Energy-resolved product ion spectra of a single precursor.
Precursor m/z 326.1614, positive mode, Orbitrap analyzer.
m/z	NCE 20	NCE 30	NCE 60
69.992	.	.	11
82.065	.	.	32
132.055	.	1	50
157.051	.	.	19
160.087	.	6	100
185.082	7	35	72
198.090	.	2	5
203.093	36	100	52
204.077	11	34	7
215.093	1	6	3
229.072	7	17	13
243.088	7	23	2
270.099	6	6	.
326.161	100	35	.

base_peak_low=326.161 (C17H20N5O2+); base_peak_high=160.087 (C9H10N3+)
So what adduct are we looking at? [M+H]+. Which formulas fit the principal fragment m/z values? 203.093 C10H11N4O+; 185.082 C10H9N4+; 160.087 C9H10N3+; 157.051 C8H5N4+; 132.055 C7H6N3+; 82.065 C5H8N+. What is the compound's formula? C17H19N5O2. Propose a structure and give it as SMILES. O=C(Nc1cc(C(C)(C)C)no1)c1ccc2nc(C3CC3)cn2n1.
